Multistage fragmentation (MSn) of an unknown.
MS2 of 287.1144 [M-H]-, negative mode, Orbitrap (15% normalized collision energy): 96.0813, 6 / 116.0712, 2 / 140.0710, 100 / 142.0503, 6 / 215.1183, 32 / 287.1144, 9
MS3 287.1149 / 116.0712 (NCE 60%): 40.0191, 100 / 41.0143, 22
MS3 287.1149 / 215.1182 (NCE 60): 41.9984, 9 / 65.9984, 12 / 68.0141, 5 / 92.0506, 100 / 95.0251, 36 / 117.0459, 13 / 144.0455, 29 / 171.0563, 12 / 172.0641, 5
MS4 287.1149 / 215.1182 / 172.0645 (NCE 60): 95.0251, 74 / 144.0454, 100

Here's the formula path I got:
C14H15N4O3-, minus C9H5N3O gives C5H10NO2-
formula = C14H16N4O3
smiles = CC(C)C(NC(=O)c1cn(-c2ccccc2)nn1)C(=O)O
